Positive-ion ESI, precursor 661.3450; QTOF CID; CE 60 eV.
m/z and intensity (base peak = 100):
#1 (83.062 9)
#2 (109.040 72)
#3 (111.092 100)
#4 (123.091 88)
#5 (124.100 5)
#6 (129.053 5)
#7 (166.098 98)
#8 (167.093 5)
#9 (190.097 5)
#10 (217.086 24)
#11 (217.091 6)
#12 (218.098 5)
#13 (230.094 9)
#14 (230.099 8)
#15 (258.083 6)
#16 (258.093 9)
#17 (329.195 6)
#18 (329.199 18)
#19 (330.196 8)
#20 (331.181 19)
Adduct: [2M+H]+
Neutral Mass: 330.1692
Formula: C17H22N4O3
Rdbe: 9
Name: 1-methyl-N-(4-{[(2-methylpropyl)carbamoyl]methoxy}phenyl)-1H-pyrazole-4-carboxamide
Smiles: N(C(=O)c1cnn(C)c1)c1ccc(OCC(=O)NCC(C)C)cc1
